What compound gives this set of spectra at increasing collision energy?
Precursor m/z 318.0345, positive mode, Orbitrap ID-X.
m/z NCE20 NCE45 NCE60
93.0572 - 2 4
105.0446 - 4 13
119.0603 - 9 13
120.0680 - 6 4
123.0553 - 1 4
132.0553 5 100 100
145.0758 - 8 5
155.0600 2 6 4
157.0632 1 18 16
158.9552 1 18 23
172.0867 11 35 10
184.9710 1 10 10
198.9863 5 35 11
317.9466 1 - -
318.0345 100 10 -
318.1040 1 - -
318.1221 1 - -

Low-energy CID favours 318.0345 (C13H13BrN5+), whereas high-energy CID favours 132.0553 (C7H6N3+).
1. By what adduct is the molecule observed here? [M+H]+
2. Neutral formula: C13H12BrN5
3. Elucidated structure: N#Cc1cc(N2CC(Cn3cc(Br)cn3)C2)ccn1
4. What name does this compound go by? 4-{3-[(4-bromo-1H-pyrazol-1-yl)methyl]azetidin-1-yl}pyridine-2-carbonitrile
